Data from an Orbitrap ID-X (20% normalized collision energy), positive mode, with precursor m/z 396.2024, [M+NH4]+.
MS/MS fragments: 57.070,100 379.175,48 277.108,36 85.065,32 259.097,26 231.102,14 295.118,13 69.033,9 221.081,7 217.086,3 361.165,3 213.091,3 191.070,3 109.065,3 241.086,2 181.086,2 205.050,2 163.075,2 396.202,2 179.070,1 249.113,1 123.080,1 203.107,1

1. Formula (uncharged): C20H26O7
2. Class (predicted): Prenol lipids / Terpene lactones
3. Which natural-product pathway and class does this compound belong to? Terpenoids / Sesquiterpenoids
4. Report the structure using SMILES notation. C1(O)(C(=O)C=CC)C(C)C(=O)CC2C(=C)C(=O)OC2C1OC(=O)C(C)CC
5. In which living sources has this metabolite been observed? Ratibida columnifera
